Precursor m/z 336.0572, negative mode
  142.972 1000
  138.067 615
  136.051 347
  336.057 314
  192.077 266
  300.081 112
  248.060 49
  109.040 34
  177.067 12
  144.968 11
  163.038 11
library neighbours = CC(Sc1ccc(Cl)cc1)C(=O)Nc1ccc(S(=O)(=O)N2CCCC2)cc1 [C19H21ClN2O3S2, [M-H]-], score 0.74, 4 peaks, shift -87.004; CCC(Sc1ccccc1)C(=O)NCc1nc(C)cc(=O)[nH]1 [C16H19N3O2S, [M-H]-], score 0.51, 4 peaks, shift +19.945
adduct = [M-H]-
candidate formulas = C15H16ClN3O2S (-2.1 ppm), C23H12ClN (-4.0 ppm), C11H11F4N5OS (+7.2 ppm), C16H8FN5O3 (+10.0 ppm); 94 CHNOPSFCl formulas within 10 ppm
formula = C15H16ClN3O2S
fragments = 142.972 C6H4ClS-, 138.067 C6H8N3O-, 136.051 C6H6N3O-
smiles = Cc1cc(=O)[nH]c(CNC(=O)C(C)Sc2ccccc2Cl)n1
instrument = Bruker timsTOF Pro 2
collision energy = 20 eV
ccs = 185.0
